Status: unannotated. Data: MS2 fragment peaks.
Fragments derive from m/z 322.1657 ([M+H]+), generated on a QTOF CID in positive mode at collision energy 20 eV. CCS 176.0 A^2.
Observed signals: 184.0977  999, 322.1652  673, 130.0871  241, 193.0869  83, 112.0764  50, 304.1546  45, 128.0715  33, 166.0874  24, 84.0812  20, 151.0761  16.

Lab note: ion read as [M+H]+, so M = 322.1657 - 1.0073 = 321.1584 Da.
10 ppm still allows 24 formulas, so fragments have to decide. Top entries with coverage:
C10H23N7O3S +0.4 ppm, 92%
C17H23NO5 +2.5 ppm, 97%
C15H25F2NO2S +3.2 ppm, 97%
C11H24N5O4P +5.7 ppm, 94%
C10H20FN7O4 +7.3 ppm, 100%
Result: C17H23NO5 (+2.5 ppm, RDBE 7). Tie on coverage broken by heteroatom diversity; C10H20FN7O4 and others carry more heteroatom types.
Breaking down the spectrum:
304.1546 C17H22NO4+, loss of water (H2O)
193.0869 C11H13O3+, loss of C6H11NO2
184.0977 C9H14NO3+, loss of C8H10O2
130.0871 C6H12NO2+, loss of C11H12O3
112.0764 C6H10NO+, loss of C11H14O4
Fragments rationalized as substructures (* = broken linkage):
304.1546 *C(=O)C1CCCN(C(=O)CCOc2ccc(C)cc2OC)C1
193.0869 *C(=O)CCOc1ccc(C)cc1OC
184.0977 *CCC(=O)N1CCCC(C(=O)O)C1
130.0871 *N1CCCC(C(=O)O)C1
Answer: 1-[3-(2-methoxy-4-methylphenoxy)propanoyl]piperidine-3-carboxylic acid; C17H23NO5; O(C)c1cc(C)ccc1OCCC(=O)N1CCCC(C(=O)O)C1
